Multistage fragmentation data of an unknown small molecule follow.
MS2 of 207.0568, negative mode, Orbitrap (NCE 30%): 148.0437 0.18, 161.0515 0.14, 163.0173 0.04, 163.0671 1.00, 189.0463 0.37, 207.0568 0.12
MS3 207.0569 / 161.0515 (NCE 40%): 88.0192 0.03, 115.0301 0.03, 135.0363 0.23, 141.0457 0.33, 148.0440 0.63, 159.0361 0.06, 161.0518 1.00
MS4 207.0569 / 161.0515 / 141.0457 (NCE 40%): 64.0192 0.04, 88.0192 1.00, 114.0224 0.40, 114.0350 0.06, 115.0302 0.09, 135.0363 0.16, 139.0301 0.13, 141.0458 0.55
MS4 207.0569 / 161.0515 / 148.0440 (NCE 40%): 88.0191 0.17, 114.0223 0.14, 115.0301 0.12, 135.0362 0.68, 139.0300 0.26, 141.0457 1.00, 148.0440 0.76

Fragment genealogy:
C10H8FN2O2-, minus CH2O2 gives C9H6FN2-, minus FH gives C9H5N2-
C10H8FN2O2-, minus CH2O2 gives C9H6FN2-, minus CH gives C8H5FN2-
adduct: [M-H]-
formula: C10H9FN2O2
smiles: Fc1cccc2[nH]c(CCC(=O)O)nc12
